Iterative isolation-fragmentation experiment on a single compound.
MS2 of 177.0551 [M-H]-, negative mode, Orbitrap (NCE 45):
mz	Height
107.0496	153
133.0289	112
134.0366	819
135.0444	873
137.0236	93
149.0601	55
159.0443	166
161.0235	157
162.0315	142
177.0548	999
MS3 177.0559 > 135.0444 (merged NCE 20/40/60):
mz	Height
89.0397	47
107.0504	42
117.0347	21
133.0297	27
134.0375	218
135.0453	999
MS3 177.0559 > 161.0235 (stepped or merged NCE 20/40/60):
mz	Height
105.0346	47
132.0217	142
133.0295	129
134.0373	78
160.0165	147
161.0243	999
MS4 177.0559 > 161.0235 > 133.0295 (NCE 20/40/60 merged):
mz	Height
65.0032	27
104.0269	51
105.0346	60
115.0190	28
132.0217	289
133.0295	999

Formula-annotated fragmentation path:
C10H9O3- -(C2H2O)-> C8H7O2-
C10H9O3- -(CH4)-> C9H5O3- -(CO)-> C8H5O2-
formula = C10H10O3
smiles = CC(=O)C=Cc1ccc(O)c(O)c1
name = Osmundacetone
